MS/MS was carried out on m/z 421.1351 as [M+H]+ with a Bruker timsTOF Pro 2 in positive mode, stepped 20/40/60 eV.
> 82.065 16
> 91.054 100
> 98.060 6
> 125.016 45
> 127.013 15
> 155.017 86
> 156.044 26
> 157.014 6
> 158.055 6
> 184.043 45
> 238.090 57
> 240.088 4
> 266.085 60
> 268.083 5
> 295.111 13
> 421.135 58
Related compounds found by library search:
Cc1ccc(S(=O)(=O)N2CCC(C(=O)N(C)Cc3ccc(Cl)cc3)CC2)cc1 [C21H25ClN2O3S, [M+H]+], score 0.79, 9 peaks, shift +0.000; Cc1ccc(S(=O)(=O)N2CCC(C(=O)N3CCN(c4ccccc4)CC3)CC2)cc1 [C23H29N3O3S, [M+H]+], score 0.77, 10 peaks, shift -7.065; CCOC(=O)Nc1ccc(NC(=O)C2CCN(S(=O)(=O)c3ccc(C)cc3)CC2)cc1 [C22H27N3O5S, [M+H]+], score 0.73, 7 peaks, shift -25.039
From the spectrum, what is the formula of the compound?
C21H25ClN2O3S
What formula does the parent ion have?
C21H26ClN2O3S+
Fragment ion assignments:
266.085 C13H16NO3S+; 238.090 C12H16NO2S+; 184.043 C8H10NO2S+; 156.044 C10H6NO+; 155.017 C7H7O2S+; 125.016 C7H6Cl+; 91.054 C7H7+; 82.065 C5H8N+
Is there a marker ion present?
125.016 = chlorobenzyl, 91.054 = benzyl/tropylium
Putative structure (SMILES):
Cc1ccc(S(=O)(=O)N2CCC(C(=O)N(C)Cc3cccc(Cl)c3)CC2)cc1
